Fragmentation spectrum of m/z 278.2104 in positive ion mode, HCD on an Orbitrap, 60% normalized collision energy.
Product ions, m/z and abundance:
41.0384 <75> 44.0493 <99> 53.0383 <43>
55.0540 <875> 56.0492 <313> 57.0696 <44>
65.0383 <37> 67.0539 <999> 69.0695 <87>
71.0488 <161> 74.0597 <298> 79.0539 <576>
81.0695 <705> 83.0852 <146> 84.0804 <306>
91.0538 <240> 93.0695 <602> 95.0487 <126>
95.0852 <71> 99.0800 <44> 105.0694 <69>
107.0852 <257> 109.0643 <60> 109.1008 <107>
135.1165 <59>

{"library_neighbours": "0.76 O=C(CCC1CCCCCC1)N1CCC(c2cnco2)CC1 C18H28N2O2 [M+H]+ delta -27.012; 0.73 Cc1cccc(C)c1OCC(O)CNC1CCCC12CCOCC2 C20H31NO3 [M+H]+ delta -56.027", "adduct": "[M+H-H2O]+", "formula": "C17H29NO3", "fragments": "93.0695 C7H9+; 81.0695 C6H9+; 79.0539 C6H7+; 67.0539 C5H7+; 55.0540 C4H7+", "smiles": "C1CC1C(C)(O)CC(=O)NC1CCOC2(CCCCC2)C1"}
